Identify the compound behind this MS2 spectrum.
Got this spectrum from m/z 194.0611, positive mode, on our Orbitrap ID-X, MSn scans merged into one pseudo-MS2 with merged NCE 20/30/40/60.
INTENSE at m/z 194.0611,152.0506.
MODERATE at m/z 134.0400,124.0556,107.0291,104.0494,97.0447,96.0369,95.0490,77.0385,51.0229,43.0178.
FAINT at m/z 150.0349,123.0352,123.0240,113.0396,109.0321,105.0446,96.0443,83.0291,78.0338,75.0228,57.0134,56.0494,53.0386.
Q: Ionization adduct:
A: [M+H-H2O]+
Q: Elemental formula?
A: C10H10FNO3
Q: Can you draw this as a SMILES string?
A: CC(=O)N(C)c1c(F)cccc1C(=O)O
